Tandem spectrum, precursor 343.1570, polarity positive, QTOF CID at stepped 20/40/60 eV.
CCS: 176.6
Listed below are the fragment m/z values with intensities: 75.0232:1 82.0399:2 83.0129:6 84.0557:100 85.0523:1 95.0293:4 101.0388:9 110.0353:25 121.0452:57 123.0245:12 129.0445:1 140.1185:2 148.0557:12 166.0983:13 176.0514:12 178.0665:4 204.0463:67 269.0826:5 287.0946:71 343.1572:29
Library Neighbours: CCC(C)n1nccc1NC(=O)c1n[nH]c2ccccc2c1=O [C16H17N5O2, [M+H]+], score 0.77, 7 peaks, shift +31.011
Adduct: [M+H]+
Neutral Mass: 342.1492
Candidate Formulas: C18H19FN4O2 (+1.5 ppm), C14H24F2O7 (+2.1 ppm), C14H15FN10 (+9.4 ppm); 56 CHNOPSFCl formulas within 10 ppm
Formula: C18H19FN4O2
Smiles: CCC(C)n1nccc1NC(=O)Cc1coc(-c2ccc(F)cc2)n1
